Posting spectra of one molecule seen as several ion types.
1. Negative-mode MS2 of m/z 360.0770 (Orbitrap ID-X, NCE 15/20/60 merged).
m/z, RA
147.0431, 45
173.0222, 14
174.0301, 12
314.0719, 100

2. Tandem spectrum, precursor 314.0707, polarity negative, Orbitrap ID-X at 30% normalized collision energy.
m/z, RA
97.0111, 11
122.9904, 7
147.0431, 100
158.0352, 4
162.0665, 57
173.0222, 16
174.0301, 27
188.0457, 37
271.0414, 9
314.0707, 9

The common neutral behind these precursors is 315.0788 from 360.0770 as [M+HCOO]-; 315.0780 from 314.0707 as [M-H]-.
What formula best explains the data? C14H13N5O2S
Which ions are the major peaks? from the [M+HCOO]- precursor, 314.0719 C14H12N5O2S-
Write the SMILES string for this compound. COc1cc(NC(=O)Cc2cccs2)cc(-n2cnnn2)c1
Q: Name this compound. N-[3-methoxy-5-(1H-tetraazol-1-yl)phenyl]-2-(2-thienyl)acetamide
